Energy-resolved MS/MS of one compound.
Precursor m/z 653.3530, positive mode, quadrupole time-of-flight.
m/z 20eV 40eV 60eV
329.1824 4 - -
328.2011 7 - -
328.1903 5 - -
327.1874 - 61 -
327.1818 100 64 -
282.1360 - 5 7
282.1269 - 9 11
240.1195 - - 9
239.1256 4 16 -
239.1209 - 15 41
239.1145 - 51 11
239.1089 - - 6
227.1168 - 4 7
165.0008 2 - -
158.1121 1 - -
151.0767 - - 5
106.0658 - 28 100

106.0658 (C7H8N+) becomes the base peak at high energy, while 327.1818 (C18H23N4O2+) holds that role at low energy.
Adduct: [2M+H]+
Fragments: 327.1818 C18H23N4O2+; 106.0658 C7H8N+
Formula: C18H22N4O2
Smiles: CCNC(=O)NCc1ccc(NC(=O)CCc2cccnc2)cc1
Name: N-(4-{[(ethylcarbamoyl)amino]methyl}phenyl)-3-(pyridin-3-yl)propanamide
